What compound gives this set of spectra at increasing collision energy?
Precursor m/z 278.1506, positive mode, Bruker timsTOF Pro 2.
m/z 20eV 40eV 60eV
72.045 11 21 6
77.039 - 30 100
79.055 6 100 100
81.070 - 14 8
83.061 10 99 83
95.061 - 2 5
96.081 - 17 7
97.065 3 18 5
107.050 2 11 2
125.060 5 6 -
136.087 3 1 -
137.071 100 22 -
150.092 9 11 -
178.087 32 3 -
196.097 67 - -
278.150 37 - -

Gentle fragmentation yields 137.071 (C7H9N2O+) as the main ion, while stronger fragmentation makes 79.055 (C6H7+) the main ion.
adduct	[M+H]+
fragments	196.097 C10H14NO3+; 178.087 C10H12NO2+; 150.092 C9H12NO+; 137.071 C7H9N2O+; 107.050 C7H7O+; 97.065 C6H9O+; 96.081 C6H10N+; 83.061 C4H7N2+
formula	C14H19N3O3
name	rac-(1R,2R,4S,5S)-4-[3-(4-methyl-1H-pyrazol-1-yl)propanamido]bicyclo[3.1.0]hexane-2-carboxylic acid
smiles	Cc1cnn(CCC(=O)NC2CC(C(=O)O)C3CC23)c1
